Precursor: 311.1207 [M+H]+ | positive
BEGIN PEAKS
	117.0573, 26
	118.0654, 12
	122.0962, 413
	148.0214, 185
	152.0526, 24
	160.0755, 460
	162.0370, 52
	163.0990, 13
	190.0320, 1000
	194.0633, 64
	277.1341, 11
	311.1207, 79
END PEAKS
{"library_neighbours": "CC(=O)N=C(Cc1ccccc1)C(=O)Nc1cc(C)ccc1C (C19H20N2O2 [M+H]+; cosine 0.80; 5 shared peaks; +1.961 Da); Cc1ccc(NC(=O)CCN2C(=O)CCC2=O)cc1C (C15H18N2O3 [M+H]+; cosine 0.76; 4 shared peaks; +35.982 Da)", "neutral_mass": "310.1140", "candidate_formulas": "C7H18ClF3N6O2 (+0.8 ppm), C15H16F2N2O3 (+1.7 ppm), C18H18N2OS (-1.8 ppm); 22 CHNOPSFCl formulas within 5 ppm", "formula": "C18H18N2OS", "smiles": "Cc1cc(C)cc(NC(=O)CSc2c[nH]c3ccccc23)c1", "instrument": "Orbitrap ID-X", "collision_energy": "NCE 20%"}
